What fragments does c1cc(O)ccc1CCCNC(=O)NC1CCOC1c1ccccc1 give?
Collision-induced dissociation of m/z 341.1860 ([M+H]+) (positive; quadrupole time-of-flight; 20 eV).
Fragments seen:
[134.0970,4] [146.0974,6] [147.0812,10] [164.1078,100] [341.1863,62]
Collision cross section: 181.3
